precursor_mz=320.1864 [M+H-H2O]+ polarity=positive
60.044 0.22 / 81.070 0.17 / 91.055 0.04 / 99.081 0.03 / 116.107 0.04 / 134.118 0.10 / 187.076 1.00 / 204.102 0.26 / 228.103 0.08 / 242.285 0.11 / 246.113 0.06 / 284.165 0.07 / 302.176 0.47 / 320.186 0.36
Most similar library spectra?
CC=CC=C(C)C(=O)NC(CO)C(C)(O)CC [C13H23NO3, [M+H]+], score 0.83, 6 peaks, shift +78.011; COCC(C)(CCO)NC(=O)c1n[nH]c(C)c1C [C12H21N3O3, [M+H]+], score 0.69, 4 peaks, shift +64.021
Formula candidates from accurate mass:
C14H23F4N5 (+2.2 ppm), C18H27NO5 (+2.3 ppm), C16H29F2NO2S (+2.9 ppm), C13H28ClN5O3 (+4.8 ppm); 11 CHNOPSFCl formulas within 5 ppm
Assigned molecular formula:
C18H27NO5
Can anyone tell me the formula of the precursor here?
C18H26NO4+
Main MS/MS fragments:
302.176 C18H24NO3+; 204.102 C12H14NO2+; 187.076 C12H11O2+; 81.070 C6H9+; 60.044 C2H6NO+
What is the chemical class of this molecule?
Benzene and substituted derivatives
Structure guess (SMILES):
CC(C)(O)CC(CO)NC(=O)CC(O)CC(=O)Cc1ccccc1
Instrument:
Orbitrap ID-X
CE:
20% (normalized)
